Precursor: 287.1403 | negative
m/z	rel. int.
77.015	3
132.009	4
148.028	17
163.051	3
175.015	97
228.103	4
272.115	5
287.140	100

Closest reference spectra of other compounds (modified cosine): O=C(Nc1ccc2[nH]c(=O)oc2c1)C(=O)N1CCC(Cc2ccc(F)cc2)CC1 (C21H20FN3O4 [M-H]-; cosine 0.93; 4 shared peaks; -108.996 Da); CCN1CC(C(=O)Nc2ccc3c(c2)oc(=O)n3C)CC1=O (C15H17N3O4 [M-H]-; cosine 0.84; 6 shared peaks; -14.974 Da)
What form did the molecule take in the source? [M-H]-
What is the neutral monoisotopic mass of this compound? 288.1474
What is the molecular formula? C16H20N2O3
List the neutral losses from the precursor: CH3 (a methyl radical) to 272.115
Unsaturation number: 8
Functional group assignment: amide; benzene ring
Compound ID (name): N-(3-methyl-2-oxo-2,3-dihydro-1,3-benzoxazol-6-yl)cycloheptanecarboxamide
What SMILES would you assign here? Cn1c(=O)oc2cc(NC(=O)C3CCCCCC3)ccc21
Instrument: Bruker timsTOF Pro 2
Energy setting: 20/40/60 eV combined
CCS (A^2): 175.1
